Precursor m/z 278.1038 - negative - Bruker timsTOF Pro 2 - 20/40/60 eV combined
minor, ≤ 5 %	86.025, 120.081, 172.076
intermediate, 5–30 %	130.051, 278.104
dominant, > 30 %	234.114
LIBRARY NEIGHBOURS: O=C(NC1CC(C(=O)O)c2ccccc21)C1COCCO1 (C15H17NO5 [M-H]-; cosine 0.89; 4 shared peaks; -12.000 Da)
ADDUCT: [M-H]-
NEUTRAL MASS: 279.1107
CANDIDATE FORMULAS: C14H17NO5 (+1.4 ppm), C15H21NS2 (-1.7 ppm), C12H19F2NO2S (+2.2 ppm), C9H18ClF4N3 (-5.2 ppm), C13H18N3O2P (-9.3 ppm); 17 CHNOPSFCl formulas within 10 ppm
FORMULA: C14H17NO5
FRAGMENTS: 234.114 C13H16NO3-; 130.051 C5H8NO3-
SMILES: Cc1cc(C)c(C(=O)O)cc1NC(=O)C1COCCO1
